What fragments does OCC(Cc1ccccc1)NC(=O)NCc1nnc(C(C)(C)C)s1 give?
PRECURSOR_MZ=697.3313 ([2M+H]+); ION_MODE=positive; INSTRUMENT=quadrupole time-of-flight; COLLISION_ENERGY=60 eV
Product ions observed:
BEGIN PEAKS
    117.069: 85 C9H9+
    143.060: 43
    143.063: 255 C6H11N2S+
    152.107: 49 C9H14NO+
    155.064: 61 C7H11N2S+
    172.092: 999 C7H14N3S+
    198.068: 72
END PEAKS
